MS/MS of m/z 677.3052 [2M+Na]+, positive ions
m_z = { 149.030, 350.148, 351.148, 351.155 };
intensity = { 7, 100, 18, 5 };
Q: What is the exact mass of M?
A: 327.1583
Q: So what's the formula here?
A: C18H21N3O3
Q: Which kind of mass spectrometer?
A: Bruker timsTOF Pro 2
Q: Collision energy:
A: 60 eV
Q: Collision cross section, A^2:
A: 258.2
